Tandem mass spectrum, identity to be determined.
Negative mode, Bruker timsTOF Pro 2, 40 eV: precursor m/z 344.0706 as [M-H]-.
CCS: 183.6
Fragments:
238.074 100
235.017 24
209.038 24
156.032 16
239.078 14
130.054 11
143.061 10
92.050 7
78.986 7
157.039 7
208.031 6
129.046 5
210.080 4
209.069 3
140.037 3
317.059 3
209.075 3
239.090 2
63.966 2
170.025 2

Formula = C16H15N3O4S
Rdbe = 11
Smiles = S(C)(=O)(=O)c1ccccc1-n1cc(NC(=O)c2ccoc2C)cn1
